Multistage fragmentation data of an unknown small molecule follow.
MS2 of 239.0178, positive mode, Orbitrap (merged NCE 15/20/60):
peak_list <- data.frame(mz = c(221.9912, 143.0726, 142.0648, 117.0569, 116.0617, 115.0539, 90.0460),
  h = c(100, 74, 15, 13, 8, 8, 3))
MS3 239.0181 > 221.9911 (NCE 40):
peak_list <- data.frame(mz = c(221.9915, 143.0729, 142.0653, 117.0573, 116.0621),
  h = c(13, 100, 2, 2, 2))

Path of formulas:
C10H12BrN2+ -(H3N)-> C10H9BrN+
ADDUCT: [M+H]+
FORMULA: C10H11BrN2
CLASS: Organoheterocyclic compounds > Indoles and derivatives
NAME: 2-(6-bromo-1H-indol-3-yl)ethanamine
SMILES: NCCc1c[nH]c2cc(Br)ccc12
